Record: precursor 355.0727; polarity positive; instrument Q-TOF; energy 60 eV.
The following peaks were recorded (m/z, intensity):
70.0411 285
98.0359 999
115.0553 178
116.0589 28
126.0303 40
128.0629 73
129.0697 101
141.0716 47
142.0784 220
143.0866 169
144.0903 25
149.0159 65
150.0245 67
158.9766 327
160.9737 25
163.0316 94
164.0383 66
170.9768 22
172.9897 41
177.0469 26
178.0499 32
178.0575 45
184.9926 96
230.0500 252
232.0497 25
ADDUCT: [M+H]+
FORMULA: C15H16Cl2N4O2
SMILES: O=C(Cn1cn[nH]c1=O)N1CCC(c2c(Cl)cccc2Cl)CC1
